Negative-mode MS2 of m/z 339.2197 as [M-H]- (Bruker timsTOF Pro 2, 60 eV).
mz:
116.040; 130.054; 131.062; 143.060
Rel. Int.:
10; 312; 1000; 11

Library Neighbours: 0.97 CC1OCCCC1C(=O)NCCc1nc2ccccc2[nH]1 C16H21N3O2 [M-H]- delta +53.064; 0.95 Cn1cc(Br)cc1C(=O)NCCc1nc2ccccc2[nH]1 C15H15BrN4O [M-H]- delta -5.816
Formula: C20H28N4O
Precursor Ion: C20H27N4O-
Fragments: 131.062 C8H7N2-, 130.054 C8H6N2-
Groups: urea, benzene ring, pyrrolidine, imidazole
Smiles: CC1(C)CC2CC(C)(CN2C(=O)NCCc2nc3ccccc3[nH]2)C1
